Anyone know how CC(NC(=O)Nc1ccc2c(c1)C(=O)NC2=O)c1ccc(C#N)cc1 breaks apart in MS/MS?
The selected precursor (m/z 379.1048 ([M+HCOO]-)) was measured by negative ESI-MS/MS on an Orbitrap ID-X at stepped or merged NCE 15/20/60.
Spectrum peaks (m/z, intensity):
strong (>30%): 161.0350 333.0989
medium (5-30%): 117.0453
